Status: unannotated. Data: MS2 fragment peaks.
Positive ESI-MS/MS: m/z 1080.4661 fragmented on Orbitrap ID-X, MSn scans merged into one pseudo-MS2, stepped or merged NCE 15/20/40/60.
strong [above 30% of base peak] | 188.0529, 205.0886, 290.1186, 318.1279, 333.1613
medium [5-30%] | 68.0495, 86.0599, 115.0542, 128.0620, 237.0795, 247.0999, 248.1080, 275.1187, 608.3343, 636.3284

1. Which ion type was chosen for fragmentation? [M+H]+
2. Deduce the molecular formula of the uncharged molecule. C57H70ClN7O10S
3. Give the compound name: MZP-55
4. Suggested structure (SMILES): CC(=O)N1c2ccc(-c3ccc(C(=O)NCCOCCOCCOCCOCC(=O)NC(C(=O)N4CC(O)CC4C(=O)NCc4ccc(-c5scnc5C)cc4)C(C)(C)C)cc3)cc2C(Nc2ccc(Cl)cc2)CC1C
